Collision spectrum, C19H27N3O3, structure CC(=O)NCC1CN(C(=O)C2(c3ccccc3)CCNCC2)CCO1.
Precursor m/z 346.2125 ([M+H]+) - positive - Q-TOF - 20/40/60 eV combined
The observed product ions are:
[91.054,0.05] = C7H7+, [100.076,0.21] = C5H10NO+, [105.070,0.03] = C8H9+, [117.103,0.03] = C5H13N2O+, [131.086,0.04] = C10H11+, [159.113,1.00] = C7H15N2O2+, [160.113,0.59] = C11H14N+, [188.108,0.34] = C12H14NO+, [346.213,0.09] = C19H28N3O3+
